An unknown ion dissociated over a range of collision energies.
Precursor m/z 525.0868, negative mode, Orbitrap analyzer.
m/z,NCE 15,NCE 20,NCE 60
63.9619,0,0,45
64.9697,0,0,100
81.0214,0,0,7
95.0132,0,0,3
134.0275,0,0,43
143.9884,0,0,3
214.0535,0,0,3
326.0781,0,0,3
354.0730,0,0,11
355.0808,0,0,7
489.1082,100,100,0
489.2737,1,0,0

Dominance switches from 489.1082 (C24H20F3N2O4S-) to 64.9697 (HO2S-) across the collision energy range.
By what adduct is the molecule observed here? [M+Cl]-
Candidate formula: C24H21F3N2O4S
What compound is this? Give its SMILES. O=C(Cn1cc(S(=O)(=O)N2CCCC2)ccc1=O)c1ccc(-c2cccc(C(F)(F)F)c2)cc1
What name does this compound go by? TBOPP
